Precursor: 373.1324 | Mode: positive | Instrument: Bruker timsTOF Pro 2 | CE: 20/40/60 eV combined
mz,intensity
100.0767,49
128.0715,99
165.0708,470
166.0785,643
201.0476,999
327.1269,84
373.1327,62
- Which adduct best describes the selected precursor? [M+H]+
- Give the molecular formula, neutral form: C20H21ClN2O3
- The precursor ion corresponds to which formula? C20H22ClN2O3+
- Fragmentation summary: 327.1269 C19H20ClN2O+, 201.0476 C13H10Cl+, 166.0785 C13H10+, 165.0708 C13H9+, 128.0715 C6H10NO2+, 100.0767 C5H10NO+
- Write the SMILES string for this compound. C(=O)(CN1CCCC1C(=O)O)NC(c1ccccc1)c1cccc(Cl)c1
